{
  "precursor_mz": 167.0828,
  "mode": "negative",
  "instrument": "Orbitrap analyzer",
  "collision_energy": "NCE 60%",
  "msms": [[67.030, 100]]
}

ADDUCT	[M-H]-
FORMULA	C8H12N2O2
SMILES	n1ccn(C(C(=O)O)C(C)C)c1
